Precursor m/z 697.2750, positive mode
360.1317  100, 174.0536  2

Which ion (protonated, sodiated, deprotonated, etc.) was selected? [2M+Na]+
Mass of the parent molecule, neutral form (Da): 337.1426
Q: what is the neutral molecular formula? C19H19N3O3
Parent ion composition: C38H38N6NaO6+
Determine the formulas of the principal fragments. 360.1317 C19H19N3NaO3+
Structure, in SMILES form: CC(=O)Nc1cccc(OCCNC(=O)c2ccc3cc[nH]c3c2)c1
MS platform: Bruker timsTOF Pro 2
Energy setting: stepped 20/40/60 eV
CCS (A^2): 250.6
